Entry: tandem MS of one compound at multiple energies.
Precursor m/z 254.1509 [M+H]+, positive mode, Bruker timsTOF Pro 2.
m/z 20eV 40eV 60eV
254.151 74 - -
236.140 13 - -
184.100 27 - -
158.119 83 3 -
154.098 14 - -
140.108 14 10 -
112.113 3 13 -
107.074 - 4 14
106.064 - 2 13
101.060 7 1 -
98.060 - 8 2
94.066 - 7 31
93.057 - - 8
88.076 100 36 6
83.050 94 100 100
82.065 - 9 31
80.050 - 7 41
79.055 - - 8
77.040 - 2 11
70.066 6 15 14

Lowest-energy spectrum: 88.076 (C4H10NO+) on top. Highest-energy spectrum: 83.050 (C5H7O+) on top.
Question: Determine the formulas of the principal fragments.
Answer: 236.140 C12H18N3O2+, 158.119 C8H16NO2+, 154.098 C7H12N3O+, 140.108 C8H14NO+, 112.113 C7H14N+, 107.074 C7H9N+, 106.064 C7H8N+, 94.066 C6H8N+
Question: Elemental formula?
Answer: C12H19N3O3
Question: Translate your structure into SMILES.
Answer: CC1CN(C(=O)NCCC#N)CC2(CCOC2)O1
Question: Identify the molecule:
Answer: N-(2-cyanoethyl)-7-methyl-2,6-dioxa-9-azaspiro[4.5]decane-9-carboxamide
